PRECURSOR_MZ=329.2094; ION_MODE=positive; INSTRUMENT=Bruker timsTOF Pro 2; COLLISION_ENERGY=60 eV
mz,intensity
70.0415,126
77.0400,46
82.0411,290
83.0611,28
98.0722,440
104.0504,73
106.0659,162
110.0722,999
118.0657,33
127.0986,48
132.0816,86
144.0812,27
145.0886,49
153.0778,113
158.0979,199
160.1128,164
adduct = [M+H]+
formula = C17H24N6O
smiles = CCn1cnnc1CNC(=O)NCC1CCN(c2ccccc2)C1
